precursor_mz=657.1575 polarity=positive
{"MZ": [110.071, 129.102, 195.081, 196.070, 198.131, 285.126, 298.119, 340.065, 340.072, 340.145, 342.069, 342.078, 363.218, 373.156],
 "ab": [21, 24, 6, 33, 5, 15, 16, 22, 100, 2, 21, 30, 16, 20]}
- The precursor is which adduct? [2M+Na]+
- Elemental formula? C15H15N3O3S
- Degrees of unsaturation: 10
- Connectivity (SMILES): Cc1nc(S(=O)(=O)N(CC#N)C2CC2)c(-c2ccccc2)o1
- Which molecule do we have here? N-(cyanomethyl)-N-cyclopropyl-2-methyl-5-phenyl-1,3-oxazole-4-sulfonamide
- Instrument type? Bruker timsTOF Pro 2
- Which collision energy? 60 eV
- Collision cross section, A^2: 244.5
